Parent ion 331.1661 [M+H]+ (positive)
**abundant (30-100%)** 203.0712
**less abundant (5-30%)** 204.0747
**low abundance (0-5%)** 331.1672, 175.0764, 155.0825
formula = C18H22N2O4
groups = amide; lactam; benzene ring
smiles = CCOc1ccc2c(c1)C=C(C(=O)NC1CCCCNC1=O)CO2
instrument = Bruker timsTOF Pro 2
collision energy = 20 eV
ccs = 185.6
